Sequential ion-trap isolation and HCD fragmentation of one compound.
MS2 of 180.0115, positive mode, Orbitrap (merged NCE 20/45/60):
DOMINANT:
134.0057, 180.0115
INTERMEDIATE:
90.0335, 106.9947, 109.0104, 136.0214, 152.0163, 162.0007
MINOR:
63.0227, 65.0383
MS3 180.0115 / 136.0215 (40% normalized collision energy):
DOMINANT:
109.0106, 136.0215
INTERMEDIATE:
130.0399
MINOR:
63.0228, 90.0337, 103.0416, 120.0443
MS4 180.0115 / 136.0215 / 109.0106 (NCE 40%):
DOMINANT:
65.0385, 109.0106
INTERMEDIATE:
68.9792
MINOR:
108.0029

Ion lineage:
C8H6NO2S+, minus CO2 gives C7H6NS+, minus CHN gives C6H5S+
ADDUCT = [M+H]+
FORMULA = C8H5NO2S
SMILES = n1cc2cccc(C(=O)O)c2s1
